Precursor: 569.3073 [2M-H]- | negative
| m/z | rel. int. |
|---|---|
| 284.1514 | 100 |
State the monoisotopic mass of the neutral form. 285.1576. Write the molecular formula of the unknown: C14H23NO5. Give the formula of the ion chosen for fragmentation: C28H45N2O10-. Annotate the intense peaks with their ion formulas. 284.1514 C14H22NO5-. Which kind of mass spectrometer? Bruker timsTOF Pro 2. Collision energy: 20 eV. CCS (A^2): 231.8.
